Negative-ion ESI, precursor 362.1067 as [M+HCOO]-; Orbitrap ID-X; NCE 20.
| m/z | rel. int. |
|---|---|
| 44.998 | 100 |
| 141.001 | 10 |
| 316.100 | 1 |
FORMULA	C17H19NO3S
SMILES	O=C(CCCS(=O)(=O)c1ccccc1)NCc1ccccc1
